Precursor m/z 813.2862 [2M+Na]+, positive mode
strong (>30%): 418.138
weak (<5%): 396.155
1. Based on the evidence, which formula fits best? C21H21N3O5
2. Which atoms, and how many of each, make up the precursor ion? C42H42N6NaO10+
3. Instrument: Bruker timsTOF Pro 2
4. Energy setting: stepped 20/40/60 eV
5. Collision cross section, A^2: 274.7
